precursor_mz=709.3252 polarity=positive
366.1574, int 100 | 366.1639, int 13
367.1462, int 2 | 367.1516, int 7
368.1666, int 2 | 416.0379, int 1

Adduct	[2M+Na]+
Neutral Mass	343.1678
Formula	C14H25N5O3S
Instrument	Bruker timsTOF Pro 2
Collision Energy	40 eV
Ccs	249.8
